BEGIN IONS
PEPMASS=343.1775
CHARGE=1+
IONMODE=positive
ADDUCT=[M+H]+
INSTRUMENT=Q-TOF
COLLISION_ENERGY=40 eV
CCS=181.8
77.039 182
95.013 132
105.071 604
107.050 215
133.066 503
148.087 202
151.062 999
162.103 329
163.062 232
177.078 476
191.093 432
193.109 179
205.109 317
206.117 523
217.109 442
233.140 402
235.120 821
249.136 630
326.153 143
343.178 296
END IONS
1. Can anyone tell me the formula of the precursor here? C18H23N4O3+
2. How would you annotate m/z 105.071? C8H9+
3. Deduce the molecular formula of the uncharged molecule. C18H22N4O3
4. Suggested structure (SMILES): CC1(C)CN(c2ccc(C(N)=O)nn2)CC(COc2ccccc2)O1
